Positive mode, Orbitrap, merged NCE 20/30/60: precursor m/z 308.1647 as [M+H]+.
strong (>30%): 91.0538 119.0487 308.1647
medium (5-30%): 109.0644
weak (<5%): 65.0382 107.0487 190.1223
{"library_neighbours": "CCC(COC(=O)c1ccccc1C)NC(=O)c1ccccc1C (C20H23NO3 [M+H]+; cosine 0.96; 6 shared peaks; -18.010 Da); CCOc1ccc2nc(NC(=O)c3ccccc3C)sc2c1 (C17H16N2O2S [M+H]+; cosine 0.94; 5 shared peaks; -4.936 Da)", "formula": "C20H21NO2", "name": "2,2,4-trimethyl-1,2-dihydro-6-quinolinyl 3-methylbenzoate", "smiles": "CC1=CC(C)(C)Nc2ccc(OC(=O)c3cccc(C)c3)cc21"}
